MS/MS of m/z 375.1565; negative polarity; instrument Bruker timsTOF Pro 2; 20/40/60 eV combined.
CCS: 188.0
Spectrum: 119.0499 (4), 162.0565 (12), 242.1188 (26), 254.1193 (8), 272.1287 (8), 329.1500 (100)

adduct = [M+HCOO]-
fragments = 329.1500 C18H21N2O4-; 272.1287 C16H18NO3-; 254.1193 C16H16NO2-; 242.1188 C15H16NO2-; 162.0565 C9H8NO2-; 119.0499 C8H7O-
formula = C18H22N2O4
rdbe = 9
groups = amide, benzene ring, pyrrolidine
smiles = CNC(=O)C12CCOCC1CN(C(=O)c1ccc3c(c1)CCO3)C2
name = (3aR,7aR)-2-(2,3-dihydro-1-benzofuran-5-carbonyl)-N-methyl-octahydropyrano[3,4-c]pyrrole-7a-carboxamide
